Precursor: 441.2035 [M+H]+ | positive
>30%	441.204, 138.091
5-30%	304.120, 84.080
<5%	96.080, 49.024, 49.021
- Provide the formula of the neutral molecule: C25H24N6O2
- Assign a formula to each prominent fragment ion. 304.120 C17H14N5O+; 138.091 C8H12NO+; 84.080 C5H10N+
- Top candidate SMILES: c1(-c2ccc(Oc3ccccc3)cc2)nn(C2CCCN(C(=O)C=C)C2)c2ncnc(N)c12
- Library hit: Ibrutinib
- Which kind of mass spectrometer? Orbitrap ID-X
- CE: 20% (normalized)
